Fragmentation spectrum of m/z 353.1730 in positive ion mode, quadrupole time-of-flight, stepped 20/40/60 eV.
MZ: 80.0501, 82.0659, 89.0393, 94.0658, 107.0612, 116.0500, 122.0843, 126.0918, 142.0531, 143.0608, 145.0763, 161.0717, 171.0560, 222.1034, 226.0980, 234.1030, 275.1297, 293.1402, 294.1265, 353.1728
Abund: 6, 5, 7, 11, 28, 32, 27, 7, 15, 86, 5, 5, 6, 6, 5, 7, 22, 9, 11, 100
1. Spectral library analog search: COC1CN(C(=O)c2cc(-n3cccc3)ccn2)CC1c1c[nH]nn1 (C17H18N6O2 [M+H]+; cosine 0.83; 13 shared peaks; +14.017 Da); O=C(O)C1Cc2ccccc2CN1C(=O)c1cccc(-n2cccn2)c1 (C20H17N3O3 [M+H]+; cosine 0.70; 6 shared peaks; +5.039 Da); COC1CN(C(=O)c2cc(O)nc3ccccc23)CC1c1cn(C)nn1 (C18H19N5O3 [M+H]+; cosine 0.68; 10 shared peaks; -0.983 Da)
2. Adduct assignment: [M+H]+
3. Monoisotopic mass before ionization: 352.1648
4. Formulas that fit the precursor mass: C11H25F4N4O2P (+1.7 ppm), C18H20N6O2 (+2.7 ppm), C11H25N6O5P (+9.4 ppm); 56 CHNOPSFCl formulas within 10 ppm
5. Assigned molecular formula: C18H20N6O2
6. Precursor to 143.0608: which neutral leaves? C9H14N4O2
7. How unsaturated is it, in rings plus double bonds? 12
8. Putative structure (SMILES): COC1CN(C(=O)c2cc(-n3cccc3)ccn2)CC1c1cn(C)nn1
